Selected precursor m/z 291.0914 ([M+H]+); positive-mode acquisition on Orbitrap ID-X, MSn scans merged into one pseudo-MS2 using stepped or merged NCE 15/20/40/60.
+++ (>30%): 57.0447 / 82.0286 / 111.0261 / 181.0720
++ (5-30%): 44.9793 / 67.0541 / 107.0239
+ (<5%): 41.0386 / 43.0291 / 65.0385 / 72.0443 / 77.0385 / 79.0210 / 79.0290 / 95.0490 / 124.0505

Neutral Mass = 290.0837
Precursor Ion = C13H15N4O2S+
Formula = C13H14N4O2S
Groups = nitrile, thiophene, pyrimidine
Smiles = C(#N)c1c(NC(C)c2ccsc2)n(C)c(=O)n(C)c1=O
Name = 1,3-dimethyl-2,4-dioxo-6-{[1-(thiophen-3-yl)ethyl]amino}-1,2,3,4-tetrahydropyrimidine-5-carbonitrile
